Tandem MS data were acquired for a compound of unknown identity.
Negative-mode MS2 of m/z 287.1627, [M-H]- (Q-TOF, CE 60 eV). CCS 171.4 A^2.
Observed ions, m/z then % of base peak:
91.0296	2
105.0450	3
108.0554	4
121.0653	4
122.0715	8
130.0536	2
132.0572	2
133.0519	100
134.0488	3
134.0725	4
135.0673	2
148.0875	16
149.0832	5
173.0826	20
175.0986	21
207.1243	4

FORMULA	C14H20N6O
SMILES	C1(c2n[nH]c(C3CC(OC)CN3Cc3ccn[nH]3)n2)CC1
